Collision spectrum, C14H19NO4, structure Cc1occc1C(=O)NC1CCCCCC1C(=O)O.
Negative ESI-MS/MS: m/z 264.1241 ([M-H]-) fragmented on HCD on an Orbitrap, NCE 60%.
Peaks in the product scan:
-----
124.0398, 14 "C6H6NO2-";
81.0341, 7 "C5H5O-";
41.9981, 100 "CNO-"
-----
